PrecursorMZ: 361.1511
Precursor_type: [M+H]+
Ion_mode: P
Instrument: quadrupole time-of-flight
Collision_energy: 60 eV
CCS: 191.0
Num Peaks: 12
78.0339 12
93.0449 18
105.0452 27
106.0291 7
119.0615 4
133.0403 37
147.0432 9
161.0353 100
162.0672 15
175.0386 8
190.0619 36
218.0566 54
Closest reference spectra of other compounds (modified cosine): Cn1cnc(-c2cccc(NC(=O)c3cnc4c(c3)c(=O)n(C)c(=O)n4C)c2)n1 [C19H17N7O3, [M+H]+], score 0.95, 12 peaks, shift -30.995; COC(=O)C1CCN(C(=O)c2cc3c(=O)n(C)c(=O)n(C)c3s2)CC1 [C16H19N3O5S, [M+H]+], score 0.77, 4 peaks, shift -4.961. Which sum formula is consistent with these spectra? C17H20N4O5. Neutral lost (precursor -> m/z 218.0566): C7H13NO2. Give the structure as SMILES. CC(=O)OC1CCN(C(=O)c2cnc3c(c2)c(=O)n(C)c(=O)n3C)CC1. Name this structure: 1-{1,3-dimethyl-2,4-dioxo-1H,2H,3H,4H-pyrido[2,3-d]pyrimidine-6-carbonyl}piperidin-4-yl acetate.
